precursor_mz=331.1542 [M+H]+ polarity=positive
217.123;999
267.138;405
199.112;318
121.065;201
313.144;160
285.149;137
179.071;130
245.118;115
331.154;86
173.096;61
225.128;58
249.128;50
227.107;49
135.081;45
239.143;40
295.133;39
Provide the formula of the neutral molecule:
C19H22O5
Assigned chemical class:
Prenol lipids / Terpene lactones
Natural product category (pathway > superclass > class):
Terpenoids / Diterpenoids / Colensane and Clerodane diterpenoids
Connectivity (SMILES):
CC1=CC(=O)CC2C1(O)CCC(C)C21CC(c2ccoc2)OC1=O
Identity:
5'-(furan-3-yl)-4a-hydroxy-4,7-dimethylspiro[5,6,7,8a-tetrahydro-1H-naphthalene-8,3'-oxolane]-2,2'-dione
Name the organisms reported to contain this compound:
Croton schiedeanus
Which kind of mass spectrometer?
Orbitrap ID-X
Energy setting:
NCE 20%
